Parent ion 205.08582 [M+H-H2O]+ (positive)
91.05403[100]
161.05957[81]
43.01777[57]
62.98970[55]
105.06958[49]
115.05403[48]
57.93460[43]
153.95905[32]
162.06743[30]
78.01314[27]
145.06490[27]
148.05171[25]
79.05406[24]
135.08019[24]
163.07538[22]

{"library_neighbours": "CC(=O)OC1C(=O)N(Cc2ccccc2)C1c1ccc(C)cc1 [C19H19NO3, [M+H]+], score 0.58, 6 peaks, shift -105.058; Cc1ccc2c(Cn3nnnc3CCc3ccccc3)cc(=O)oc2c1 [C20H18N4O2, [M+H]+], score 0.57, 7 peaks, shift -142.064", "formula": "C12H14O4", "class": "Organoheterocyclic compounds > Azaphilones", "name": "(7R,8R)-7,8-dihydroxy-3,5,7-trimethyl-8H-isochromen-6-one", "smiles": "C1(=O)C(C)=C2C=C(C)OC=C2C(O)C1(C)O", "instrument": "Orbitrap ID-X", "collision_energy": "NCE 60"}
